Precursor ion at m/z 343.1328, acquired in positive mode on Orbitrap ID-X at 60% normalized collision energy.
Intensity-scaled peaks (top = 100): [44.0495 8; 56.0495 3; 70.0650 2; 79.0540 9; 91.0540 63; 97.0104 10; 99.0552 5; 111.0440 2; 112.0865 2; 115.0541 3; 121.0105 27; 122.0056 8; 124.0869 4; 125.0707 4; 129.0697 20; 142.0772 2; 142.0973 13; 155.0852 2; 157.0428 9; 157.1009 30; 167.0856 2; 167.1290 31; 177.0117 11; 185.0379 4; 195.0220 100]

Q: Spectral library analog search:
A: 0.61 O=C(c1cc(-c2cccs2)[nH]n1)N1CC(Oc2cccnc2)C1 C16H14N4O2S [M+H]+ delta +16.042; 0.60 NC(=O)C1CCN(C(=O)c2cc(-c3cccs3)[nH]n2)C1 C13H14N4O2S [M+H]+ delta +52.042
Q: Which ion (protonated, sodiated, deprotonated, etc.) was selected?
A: [M+H]+
Q: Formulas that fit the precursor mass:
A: C14H20FN4O3P (-0.5 ppm), C16H18N6OS (-2.2 ppm), C18H19ClN4O (+2.3 ppm), C16H15FN6O2 (+4.3 ppm); 39 CHNOPSFCl formulas within 5 ppm
Q: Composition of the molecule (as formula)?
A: C16H18N6OS
Q: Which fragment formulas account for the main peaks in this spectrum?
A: 177.0117 C8H5N2OS+; 167.1290 C8H15N4+; 44.0495 C2H6N+
Q: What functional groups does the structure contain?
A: amide; thiophene; pyrazole
Q: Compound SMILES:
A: [nH]1nc(C(=O)N2CCn3c(nnc3C(C)C)C2)cc1-c1cccs1
Q: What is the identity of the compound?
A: 5-[3-(PROPAN-2-YL)-5H,6H,7H,8H-[1,2,4]TRIAZOLO[4,3-A]PYRAZINE-7-CARBONYL]-3-(THIOPHEN-2-YL)-1H-PYRAZOLE
